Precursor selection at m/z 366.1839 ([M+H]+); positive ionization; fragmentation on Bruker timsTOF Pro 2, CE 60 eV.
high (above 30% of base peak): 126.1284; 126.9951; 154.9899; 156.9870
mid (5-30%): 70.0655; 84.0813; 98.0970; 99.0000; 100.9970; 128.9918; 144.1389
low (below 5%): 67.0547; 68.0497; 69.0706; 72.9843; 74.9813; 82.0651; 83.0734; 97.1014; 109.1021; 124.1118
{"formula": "C20H28ClNO3", "smiles": "OCC1(CCC)CCN(C(=O)c2cc(Cl)ccc2OC2CCCC2)C1"}
